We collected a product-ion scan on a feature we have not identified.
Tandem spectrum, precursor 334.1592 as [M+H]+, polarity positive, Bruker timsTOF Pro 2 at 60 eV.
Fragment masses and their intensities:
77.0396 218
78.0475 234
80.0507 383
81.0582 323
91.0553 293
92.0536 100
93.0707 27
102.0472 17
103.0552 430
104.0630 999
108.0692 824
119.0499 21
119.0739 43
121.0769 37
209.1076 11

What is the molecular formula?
C17H23N3O2S
Propose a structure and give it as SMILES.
Cc1ccnc(NCc2ccc(CS(=O)(=O)NC(C)C)cc2)c1
